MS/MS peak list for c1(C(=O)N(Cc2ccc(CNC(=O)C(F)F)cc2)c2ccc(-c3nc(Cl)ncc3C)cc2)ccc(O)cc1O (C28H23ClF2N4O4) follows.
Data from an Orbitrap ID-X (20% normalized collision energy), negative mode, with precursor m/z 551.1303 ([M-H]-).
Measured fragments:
major (30-100%): 135.009,153.019
minor (0-5%): 91.019
